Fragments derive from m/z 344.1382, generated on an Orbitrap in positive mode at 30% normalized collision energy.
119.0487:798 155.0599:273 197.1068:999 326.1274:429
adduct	[M+H]+
formula	C21H17N3O2
fragments	326.1274 C21H16N3O+; 197.1068 C13H13N2+; 155.0599 C10H7N2+
neutral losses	H2O (water) to 326.1274
rdbe	15
smiles	N#Cc1ccc2[nH]cc(CCCCN3C(=O)c4ccccc4C3=O)c2c1
